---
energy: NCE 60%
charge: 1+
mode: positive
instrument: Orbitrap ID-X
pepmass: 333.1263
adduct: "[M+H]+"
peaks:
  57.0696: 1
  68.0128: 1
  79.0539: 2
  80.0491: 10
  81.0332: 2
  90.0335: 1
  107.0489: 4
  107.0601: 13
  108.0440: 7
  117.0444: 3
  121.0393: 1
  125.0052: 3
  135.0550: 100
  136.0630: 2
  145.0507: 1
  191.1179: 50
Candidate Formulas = C17H20N2O3S (-1.3 ppm), C11H19F3N2O6 (-1.5 ppm), C11H23Cl2FN4O2 (+2.5 ppm); 37 CHNOPSFCl formulas within 5 ppm
Formula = C17H20N2O3S
Smiles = CCCCOc1ccc(C=NNS(=O)(=O)c2ccccc2)cc1
